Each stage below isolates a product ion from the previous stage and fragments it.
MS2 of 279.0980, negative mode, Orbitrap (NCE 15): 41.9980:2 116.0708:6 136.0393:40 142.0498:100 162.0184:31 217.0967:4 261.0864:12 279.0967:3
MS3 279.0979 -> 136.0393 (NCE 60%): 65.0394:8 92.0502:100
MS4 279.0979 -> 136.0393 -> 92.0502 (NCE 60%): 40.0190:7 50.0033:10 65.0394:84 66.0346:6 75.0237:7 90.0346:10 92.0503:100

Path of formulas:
C13H15N2O5- -(C6H9NO3)-> C7H6NO2- -(CO2)-> C6H6N-
Precursor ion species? [M-H]-
Q: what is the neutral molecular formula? C13H16N2O5
Class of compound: Organic acids and derivatives > Carboxylic acids and derivatives > Amino acids, peptides, and analogues
2D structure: CC(C)C(NC(=O)Nc1ccccc1C(=O)O)C(=O)O
